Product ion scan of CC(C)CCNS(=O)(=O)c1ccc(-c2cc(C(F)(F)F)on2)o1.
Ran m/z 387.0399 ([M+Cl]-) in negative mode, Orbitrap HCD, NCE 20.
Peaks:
351.0607 (999), 136.0004 (517), 259.1045 (383), 189.0541 (61), 172.0005 (32)
